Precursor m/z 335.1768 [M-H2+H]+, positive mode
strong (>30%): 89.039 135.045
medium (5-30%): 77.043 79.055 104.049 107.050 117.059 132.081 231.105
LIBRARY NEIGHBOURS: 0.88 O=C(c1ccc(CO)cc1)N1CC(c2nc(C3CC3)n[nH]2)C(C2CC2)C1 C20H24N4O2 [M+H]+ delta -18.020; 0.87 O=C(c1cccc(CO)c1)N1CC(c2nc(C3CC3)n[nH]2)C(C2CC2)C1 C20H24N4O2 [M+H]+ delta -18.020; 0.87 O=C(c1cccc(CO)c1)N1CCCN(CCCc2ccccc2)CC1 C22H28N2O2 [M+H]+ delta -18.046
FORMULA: C21H24N2O2
FRAGMENTS: 135.045 C8H7O2+; 117.059 C8H7N+; 107.050 C7H7O+; 89.039 C7H5+; 79.055 C6H7+
SMILES: O=C(c1cccc(CO)c1)N1CCCC1CN1CCc2ccccc21
INSTRUMENT: Bruker timsTOF Pro 2
COLLISION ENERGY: 60 eV
